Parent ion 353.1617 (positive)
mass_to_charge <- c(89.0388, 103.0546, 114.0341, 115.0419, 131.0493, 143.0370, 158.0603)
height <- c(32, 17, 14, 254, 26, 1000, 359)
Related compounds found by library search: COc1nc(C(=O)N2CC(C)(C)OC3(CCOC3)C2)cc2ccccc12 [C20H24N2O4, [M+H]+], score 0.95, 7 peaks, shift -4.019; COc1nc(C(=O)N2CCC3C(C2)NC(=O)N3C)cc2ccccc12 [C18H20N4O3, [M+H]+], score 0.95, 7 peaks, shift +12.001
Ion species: [M+H]+
Exact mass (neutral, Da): 352.1535
Molecular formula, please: C19H20N4O3
Formula, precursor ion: C19H21N4O3+
Loss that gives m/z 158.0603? C9H13N3O2
Structure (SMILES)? c1(C(=O)N2CCC(c3nc(C)no3)CC2)cc2ccccc2c(OC)n1
Instrument: Bruker timsTOF Pro 2
Energy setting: 60 eV
Collision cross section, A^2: 183.1
